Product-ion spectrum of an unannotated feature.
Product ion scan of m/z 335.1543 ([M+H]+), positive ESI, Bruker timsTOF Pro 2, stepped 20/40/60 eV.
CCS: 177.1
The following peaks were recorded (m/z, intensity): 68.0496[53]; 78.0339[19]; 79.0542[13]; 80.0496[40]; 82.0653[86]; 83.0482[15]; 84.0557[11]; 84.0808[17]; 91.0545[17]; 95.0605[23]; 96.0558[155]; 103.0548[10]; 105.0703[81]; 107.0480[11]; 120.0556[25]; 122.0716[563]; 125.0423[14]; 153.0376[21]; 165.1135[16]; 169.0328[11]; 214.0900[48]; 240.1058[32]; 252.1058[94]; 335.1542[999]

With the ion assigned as [M+H]+, the free molecule has mass 335.1543 - 1.0073 = 334.1470.
Taking C16H22N4O2S from the 53 candidates at 10 ppm (+2.0 ppm error, RDBE 8).
Peak-by-peak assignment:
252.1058 C13H18NO2S+, loss of C3H5N3
214.0900 C10H16NO2S+, loss of C6H7N3
122.0716 C6H8N3+, loss of C10H15NO2S
105.0703 C8H9+, loss of C8H14N4O2S
96.0558 C4H6N3+, loss of C12H17NO2S
82.0653 C5H8N+, loss of C11H15N3O2S
68.0496 C4H6N+, loss of C12H17N3O2S
Match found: C16H22N4O2S / Cc1ccc(C)c(S(=O)(=O)CCNC2CCc3ncnn3C2)c1
